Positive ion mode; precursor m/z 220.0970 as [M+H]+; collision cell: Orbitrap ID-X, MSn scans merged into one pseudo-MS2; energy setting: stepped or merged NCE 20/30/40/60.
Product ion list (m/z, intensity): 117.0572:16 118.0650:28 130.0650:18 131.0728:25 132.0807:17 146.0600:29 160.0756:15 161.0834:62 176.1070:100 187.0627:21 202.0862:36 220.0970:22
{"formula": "C12H13NO3", "name": "5-Methoxy-1,2-dimethyl-1H-indole-3-carboxylic acid", "smiles": "c12cc(OC)ccc1n(C)c(C)c2C(=O)O"}
